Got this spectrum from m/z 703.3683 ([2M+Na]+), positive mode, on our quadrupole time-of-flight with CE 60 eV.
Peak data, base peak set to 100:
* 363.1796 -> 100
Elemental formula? C19H24N4O2
Equivalents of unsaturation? 10
Structure, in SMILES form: Cc1ccc(N2CCCN(C(=O)COCc3ccccc3)CC2)nn1
